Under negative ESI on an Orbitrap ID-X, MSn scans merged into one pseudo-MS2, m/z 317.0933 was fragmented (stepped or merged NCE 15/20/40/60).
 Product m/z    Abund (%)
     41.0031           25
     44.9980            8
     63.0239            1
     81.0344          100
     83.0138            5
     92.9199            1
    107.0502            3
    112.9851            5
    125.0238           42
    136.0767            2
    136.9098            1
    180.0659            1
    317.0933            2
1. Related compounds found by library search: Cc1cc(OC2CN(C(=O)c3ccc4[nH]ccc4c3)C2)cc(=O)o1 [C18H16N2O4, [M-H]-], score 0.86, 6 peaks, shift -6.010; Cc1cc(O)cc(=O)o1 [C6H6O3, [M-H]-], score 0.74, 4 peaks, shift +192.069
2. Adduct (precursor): [M-H]-
3. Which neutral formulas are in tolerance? C9H23N2O6PS (-2.7 ppm), C16H15FN2O4 (-3.2 ppm), C10H20ClFN2O6 (+3.7 ppm), C17H19O4P (-4.8 ppm); 34 CHNOPSFCl formulas within 5 ppm
4. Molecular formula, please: C16H15FN2O4
5. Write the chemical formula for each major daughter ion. 125.0238 C6H5O3-, 83.0138 C4H3O2-, 81.0344 C5H5O-, 41.0031 C2HO-
6. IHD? 10
7. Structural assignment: Cc1cc(OC2CN(C(=O)Nc3ccccc3F)C2)cc(=O)o1
